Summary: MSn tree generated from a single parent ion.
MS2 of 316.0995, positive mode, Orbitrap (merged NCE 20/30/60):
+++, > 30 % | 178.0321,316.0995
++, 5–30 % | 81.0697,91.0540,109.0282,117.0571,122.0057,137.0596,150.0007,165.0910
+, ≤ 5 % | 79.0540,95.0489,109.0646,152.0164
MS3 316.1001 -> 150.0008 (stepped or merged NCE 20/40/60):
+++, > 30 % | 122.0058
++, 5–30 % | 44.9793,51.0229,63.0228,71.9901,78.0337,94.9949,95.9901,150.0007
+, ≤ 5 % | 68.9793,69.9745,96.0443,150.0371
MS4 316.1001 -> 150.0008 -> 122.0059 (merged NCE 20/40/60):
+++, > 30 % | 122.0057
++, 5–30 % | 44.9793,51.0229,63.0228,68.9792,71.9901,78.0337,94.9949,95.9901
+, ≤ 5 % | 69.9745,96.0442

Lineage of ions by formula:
C17H18NO3S+ -(C10H14O2)-> C7H4NOS+ -(CO)-> C6H4NS+
ADDUCT	[M+H]+
FORMULA	C17H17NO3S
SMILES	o1c(SCCOc2ccc(OCC)cc2)nc2ccccc12
